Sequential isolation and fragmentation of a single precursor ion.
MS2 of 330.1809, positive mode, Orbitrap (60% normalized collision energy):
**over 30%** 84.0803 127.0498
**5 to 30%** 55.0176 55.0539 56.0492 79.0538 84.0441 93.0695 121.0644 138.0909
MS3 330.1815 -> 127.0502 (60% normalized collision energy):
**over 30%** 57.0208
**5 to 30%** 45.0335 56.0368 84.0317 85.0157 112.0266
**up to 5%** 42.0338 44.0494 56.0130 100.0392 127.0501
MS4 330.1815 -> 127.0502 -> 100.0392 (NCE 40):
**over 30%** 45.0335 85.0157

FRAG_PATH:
C18H24N3O3+ -(C13H17NO)-> C5H7N2O2+ -(CHN)-> C4H6NO2+
1. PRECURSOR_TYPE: [M+H]+
2. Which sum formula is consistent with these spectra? C18H23N3O3
3. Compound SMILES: COc1cnc(OC2CCN(C(=O)C3CC4C=CC3C4)CC2)nc1
